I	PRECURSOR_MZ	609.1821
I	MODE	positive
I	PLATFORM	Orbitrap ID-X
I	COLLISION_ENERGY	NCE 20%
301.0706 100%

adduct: [M+H]+
candidate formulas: C16H39Cl2FN8O7S2 (+0.7 ppm), C28H32O15 (+1.2 ppm), C39H29FN2S2 (-1.3 ppm), C38H28N2O4S (-3.5 ppm), C32H27F3N2O7 (-3.6 ppm); 471 CHNOPSFCl formulas within 5 ppm
formula: C28H32O15
np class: Shikimates and Phenylpropanoids; Flavonoids
name: Neodiosmin
smiles: COc1ccc(-c2cc(=O)c3c(O)cc(OC4OC(CO)C(O)C(O)C4OC4OC(C)C(O)C(O)C4O)cc3o2)cc1O
main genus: Citrus
